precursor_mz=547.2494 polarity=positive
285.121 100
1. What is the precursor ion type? [2M+Na]+
2. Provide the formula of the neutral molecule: C14H18N2O3
3. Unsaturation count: 7
4. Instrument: Bruker timsTOF Pro 2
5. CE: 20 eV
6. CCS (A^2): 220.1
